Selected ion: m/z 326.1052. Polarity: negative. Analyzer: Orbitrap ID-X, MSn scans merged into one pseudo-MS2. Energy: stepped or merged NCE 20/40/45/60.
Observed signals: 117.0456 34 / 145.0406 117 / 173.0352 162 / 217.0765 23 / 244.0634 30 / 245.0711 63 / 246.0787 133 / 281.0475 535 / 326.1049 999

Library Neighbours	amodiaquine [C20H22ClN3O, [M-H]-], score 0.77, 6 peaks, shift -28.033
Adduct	[M-H]-
Candidate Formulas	C10H22ClN5O3S (-2.2 ppm), C12H23Cl2N3O3 (+2.5 ppm), C18H18ClN3O (-4.2 ppm); 25 CHNOPSFCl formulas within 5 ppm
Formula	C18H18ClN3O
Fragments	281.0475 C16H10ClN2O-; 245.0711 C16H9N2O-; 117.0456 C7H5N2-
Class	Organoheterocyclic compounds > Quinolines and derivatives > Aminoquinolines and derivatives
Groups	phenol, secondary amine, aniline nitrogen, benzene ring, pyridine, aryl chloride
Name	desethylamodiaquine
Smiles	c1cc(Cl)cc2nccc(Nc3ccc(O)c(CNCC)c3)c12
